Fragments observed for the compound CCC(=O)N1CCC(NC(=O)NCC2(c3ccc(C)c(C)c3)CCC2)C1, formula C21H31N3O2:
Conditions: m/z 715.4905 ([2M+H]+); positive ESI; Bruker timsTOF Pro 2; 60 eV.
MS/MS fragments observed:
143.118  999 | 87.092  190 | 358.250  127 | 173.133  111 | 119.086  65 |
169.098  44 | 70.066  42 | 126.092  23 | 186.125  22
Ion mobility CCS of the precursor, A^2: 268.9
